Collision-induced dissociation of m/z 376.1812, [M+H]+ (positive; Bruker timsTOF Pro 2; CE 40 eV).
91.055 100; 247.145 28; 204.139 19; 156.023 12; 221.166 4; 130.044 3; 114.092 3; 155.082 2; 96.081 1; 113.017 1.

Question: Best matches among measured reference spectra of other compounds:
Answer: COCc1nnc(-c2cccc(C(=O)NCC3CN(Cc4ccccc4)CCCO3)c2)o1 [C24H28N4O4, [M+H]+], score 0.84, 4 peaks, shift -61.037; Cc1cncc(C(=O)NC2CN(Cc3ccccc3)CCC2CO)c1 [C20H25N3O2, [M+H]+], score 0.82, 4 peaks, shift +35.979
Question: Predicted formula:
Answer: C18H25N5O2S
Question: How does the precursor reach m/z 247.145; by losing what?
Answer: C4H7N3S
Question: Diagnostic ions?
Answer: 91.055 = benzyl/tropylium
Question: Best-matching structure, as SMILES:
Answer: CCc1nnc(NC(=O)NC2CN(Cc3ccccc3)CCC2CO)s1
